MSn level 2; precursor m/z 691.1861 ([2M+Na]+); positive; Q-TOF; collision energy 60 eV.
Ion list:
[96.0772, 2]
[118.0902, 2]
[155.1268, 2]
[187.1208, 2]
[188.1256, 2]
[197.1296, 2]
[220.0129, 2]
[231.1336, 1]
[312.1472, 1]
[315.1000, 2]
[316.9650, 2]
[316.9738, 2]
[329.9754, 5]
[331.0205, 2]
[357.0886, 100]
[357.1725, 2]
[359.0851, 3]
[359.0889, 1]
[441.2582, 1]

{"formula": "C16H18N2O4S", "smiles": "O=C(CC1CCS(=O)(=O)C1)Nc1ccc2nc(C3CC3)oc2c1", "name": "N-(2-cyclopropyl-1,3-benzoxazol-6-yl)-2-(1,1-dioxo-1lambda6-thiolan-3-yl)acetamide"}
